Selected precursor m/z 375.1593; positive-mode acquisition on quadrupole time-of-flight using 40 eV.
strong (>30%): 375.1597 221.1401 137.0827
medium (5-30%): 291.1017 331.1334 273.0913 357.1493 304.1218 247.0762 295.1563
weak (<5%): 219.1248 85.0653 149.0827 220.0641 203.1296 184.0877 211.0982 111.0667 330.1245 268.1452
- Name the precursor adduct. [M+H]+
- Candidate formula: C19H23ClN4O2
- Resolved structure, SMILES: N(c1ccnc(N2CCOC(c3ccccc3Cl)C2)n1)C1CCCOC1
